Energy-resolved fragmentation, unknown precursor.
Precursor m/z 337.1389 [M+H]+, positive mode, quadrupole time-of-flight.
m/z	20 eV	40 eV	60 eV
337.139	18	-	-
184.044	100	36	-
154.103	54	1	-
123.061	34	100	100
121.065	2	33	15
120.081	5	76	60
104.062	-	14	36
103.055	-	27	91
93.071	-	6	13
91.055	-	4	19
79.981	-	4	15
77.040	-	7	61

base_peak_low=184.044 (C8H10NO2S+); base_peak_high=123.061 (C8H8F+)
{"fragments": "184.044 C8H10NO2S+, 154.103 C9H13FN+, 123.061 C8H8F+, 104.062 C8H8+, 79.981 H2NO2S+", "formula": "C17H21FN2O2S", "smiles": "Cc1ccc(F)cc1CN(C)C(C)c1ccc(S(N)(=O)=O)cc1"}
